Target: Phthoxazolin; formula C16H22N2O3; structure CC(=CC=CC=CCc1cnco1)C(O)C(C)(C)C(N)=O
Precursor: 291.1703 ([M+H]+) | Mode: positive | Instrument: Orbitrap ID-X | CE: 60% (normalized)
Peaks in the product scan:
intense [30-100%]	79.054 80.049 81.070 82.028 91.054 93.070 105.070 131.085
